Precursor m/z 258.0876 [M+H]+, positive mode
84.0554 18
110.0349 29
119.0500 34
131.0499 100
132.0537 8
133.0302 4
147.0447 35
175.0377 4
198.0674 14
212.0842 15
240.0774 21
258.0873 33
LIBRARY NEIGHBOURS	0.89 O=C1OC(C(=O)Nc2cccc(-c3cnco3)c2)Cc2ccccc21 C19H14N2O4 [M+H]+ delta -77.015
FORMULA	C13H11N3O3
PRECURSOR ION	C13H12N3O3+
SMILES	O=C1OC(C(=O)Nc2cn[nH]c2)Cc2ccccc21
INSTRUMENT	Bruker timsTOF Pro 2
COLLISION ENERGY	20 eV
CCS	169.7
